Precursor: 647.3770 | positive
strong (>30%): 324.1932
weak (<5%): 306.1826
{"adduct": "[2M+H]+", "formula": "C16H25N3O4", "fragments": "324.1932 C16H26N3O4+", "smiles": "CN(C)C(=O)C1CCC(C(=O)NC2CCC(=O)NC23CCC3)O1", "name": "(2R,5S)-N2,N2-dimethyl-N5-{6-oxo-5-azaspiro[3.5]nonan-9-yl}oxolane-2,5-dicarboxamide", "instrument": "Bruker timsTOF Pro 2", "collision_energy": "20 eV", "ccs": "237.8"}
